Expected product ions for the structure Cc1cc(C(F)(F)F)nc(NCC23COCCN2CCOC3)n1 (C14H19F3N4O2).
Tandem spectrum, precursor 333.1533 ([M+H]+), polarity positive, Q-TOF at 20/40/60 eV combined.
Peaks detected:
[{333.1540, 100.0}(C14H20F3N4O2+) {156.1023, 77.2}(C8H14NO2+) {100.0760, 32.6}(C5H10NO+) {70.0657, 7.9}(C4H8N+) {142.0867, 2.4}(C7H12NO2+) {112.0759, 2.3}(C6H10NO+) {72.0815, 2.0}(C4H10N+)]
